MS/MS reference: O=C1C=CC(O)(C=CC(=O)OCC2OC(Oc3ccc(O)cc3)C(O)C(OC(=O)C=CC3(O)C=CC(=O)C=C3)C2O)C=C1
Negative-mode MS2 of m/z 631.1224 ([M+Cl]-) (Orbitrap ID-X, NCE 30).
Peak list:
mz,intensity,formula
68.998,15,C3HO2-
87.009,11,C3H3O3-
108.022,15,C6H4O2-
109.030,78,C6H5O2-
125.024,6,C6H5O3-
135.045,16,C8H7O2-
161.024,73,C9H5O3-
179.035,100,C9H7O4-
221.045,8,C11H9O5-
305.065,8,
375.070,10,
415.101,36,
